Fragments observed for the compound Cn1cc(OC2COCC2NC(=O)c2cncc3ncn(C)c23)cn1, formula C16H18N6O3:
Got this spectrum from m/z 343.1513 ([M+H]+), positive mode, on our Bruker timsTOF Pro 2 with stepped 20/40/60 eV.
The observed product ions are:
343.153;100 C16H19N6O3+, 132.056;24 C7H6N3+, 160.088;24 C9H10N3+, 133.064;16, 161.095;15, 162.069;10, 160.051;10 C8H6N3O+, 245.104;8 C12H13N4O2+, 177.078;7 C8H9N4O+, 147.078;6, 176.077;6, 175.068;5, 119.049;5, 191.106;4, 146.072;4 C8H8N3+, 187.099;3 C10H11N4+, 158.072;2 C9H8N3+, 172.088;2, 159.077;2
Ion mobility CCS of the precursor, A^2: 179.8
